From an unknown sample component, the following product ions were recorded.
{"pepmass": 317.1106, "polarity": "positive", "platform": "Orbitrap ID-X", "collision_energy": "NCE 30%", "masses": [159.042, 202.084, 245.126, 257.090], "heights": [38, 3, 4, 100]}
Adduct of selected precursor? [M+H]+. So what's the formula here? C14H15F3N2O3. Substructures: carboxylic acid; lactam; tertiary amine; benzene ring; piperazine; trifluoromethyl. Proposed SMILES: O=C(O)CC1C(=O)NCCN1Cc1cccc(C(F)(F)F)c1.
